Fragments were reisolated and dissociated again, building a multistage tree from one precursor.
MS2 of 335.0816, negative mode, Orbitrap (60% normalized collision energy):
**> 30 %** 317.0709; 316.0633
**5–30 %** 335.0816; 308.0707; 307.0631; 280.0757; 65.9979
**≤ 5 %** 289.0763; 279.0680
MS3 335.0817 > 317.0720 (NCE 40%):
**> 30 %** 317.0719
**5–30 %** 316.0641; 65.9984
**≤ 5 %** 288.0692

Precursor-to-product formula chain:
C22H11N2O2- -(H2O)-> C22H9N2O-
Adduct	[M-H]-
Formula	C22H12N2O2
Smiles	N#Cc1cc2ccccc2c(-c2c(O)c(C#N)cc3ccccc23)c1O
